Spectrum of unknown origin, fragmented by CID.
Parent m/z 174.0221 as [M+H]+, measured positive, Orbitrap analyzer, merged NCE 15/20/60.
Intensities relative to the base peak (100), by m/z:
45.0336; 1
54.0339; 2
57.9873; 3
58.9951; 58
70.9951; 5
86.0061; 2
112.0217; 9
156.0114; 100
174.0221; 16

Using [M+H]+, the arithmetic 174.0221 - 1.0073 gives 173.0148 Da for M.
We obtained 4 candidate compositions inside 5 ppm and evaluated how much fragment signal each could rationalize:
C4HF2N5O -0.5 ppm, 56%
C6H7NO3S +0.9 ppm, 100%
C4H9F2NS2 +2.2 ppm, 34%
C6H5ClFN3 -4.5 ppm, 1%
The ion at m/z 112.0217 discriminates the candidates: C6H7NO3S gives C5H6NS+, while C4HF2N5O offers no subformula.
Result: C6H7NO3S explains the most MS/MS signal at +0.9 ppm, RDBE 4.
Working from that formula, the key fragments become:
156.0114 C6H6NO2S+, loss of water (H2O)
112.0217 C5H6NS+, loss of CH2O3
Identified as CC(O)c1ncc(C(=O)O)s1 (molecular formula C6H7NO3S).
